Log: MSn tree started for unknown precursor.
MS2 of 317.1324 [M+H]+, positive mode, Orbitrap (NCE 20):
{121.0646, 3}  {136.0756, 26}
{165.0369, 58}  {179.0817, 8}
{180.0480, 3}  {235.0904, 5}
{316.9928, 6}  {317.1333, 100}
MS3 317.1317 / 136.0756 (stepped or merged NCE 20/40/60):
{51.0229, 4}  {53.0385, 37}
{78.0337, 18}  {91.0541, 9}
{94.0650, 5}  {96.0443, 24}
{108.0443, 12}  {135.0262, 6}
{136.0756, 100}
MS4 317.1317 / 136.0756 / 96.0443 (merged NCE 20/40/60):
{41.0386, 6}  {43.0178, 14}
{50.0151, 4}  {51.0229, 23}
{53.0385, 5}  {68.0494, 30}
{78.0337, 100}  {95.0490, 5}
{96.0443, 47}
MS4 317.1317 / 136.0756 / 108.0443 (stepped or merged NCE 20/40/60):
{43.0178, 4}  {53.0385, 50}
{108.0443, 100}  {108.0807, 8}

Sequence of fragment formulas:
C17H21N2O2S+, minus C9H11NOS gives C8H10NO+, minus C3H4 gives C5H6NO+
C17H21N2O2S+, minus C9H11NOS gives C8H10NO+, minus C2H4 gives C6H6NO+
FORMULA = C17H20N2O2S
SMILES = CCC(=NNC(=O)c1csc2c1CCCC2)c1ccc(C)o1
